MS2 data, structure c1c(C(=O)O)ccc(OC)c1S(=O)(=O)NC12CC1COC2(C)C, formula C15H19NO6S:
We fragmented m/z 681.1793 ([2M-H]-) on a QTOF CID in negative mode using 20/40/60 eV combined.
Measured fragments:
170.0044  2
190.0545  30
296.0961  11
308.0598  17
340.0864  100
CCS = 241.4
